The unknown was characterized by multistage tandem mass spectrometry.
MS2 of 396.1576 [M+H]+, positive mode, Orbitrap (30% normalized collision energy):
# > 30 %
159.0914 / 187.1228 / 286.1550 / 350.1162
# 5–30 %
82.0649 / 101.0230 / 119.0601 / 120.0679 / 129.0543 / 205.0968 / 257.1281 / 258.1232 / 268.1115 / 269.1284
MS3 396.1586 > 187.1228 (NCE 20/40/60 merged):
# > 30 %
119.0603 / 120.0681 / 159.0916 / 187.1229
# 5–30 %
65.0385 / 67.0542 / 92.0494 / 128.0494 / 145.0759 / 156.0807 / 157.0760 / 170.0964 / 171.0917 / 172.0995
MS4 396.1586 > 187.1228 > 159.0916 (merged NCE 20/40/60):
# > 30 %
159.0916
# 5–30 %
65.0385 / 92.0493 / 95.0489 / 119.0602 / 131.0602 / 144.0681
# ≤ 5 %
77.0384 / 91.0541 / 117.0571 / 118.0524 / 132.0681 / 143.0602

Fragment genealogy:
C18H26N3O5S+ -(C6H11NO5S)-> C12H15N2+ -(C2H4)-> C10H11N2+
formula: C18H25N3O5S
smiles: CCOC(=O)CCC(=O)N1CCC(N2c3ccccc3N(C)S2(=O)=O)CC1
